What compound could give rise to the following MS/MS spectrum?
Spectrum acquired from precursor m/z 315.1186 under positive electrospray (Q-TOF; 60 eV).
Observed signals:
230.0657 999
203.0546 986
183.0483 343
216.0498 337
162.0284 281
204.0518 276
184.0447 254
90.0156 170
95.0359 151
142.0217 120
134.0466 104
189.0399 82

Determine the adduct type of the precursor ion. [M+H]+. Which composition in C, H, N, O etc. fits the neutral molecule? C12H13F3N6O. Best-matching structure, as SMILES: CCN(c1cc(C(F)(F)F)nc2ncnn12)C1CCNC1=O.
